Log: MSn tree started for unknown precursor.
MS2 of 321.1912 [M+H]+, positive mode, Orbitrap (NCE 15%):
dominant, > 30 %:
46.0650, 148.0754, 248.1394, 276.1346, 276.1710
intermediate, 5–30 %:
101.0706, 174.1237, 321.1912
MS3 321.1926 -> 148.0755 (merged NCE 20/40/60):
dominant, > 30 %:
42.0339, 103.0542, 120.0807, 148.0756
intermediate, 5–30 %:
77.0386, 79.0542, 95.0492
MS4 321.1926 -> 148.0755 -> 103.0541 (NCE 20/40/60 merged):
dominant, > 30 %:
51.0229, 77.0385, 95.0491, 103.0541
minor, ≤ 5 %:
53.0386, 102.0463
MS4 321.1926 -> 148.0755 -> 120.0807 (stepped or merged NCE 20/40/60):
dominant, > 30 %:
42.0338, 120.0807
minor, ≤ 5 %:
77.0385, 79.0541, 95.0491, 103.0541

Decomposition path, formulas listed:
C16H25N4O3+ -(C7H15N3O2)-> C9H10NO+ -(CH3NO)-> C8H7+
C16H25N4O3+ -(C7H15N3O2)-> C9H10NO+ -(CO)-> C8H10N+
formula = C16H24N4O3
smiles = CC(NC(=O)CNC(C)(C(N)=O)c1ccccc1)C(=O)N(C)C
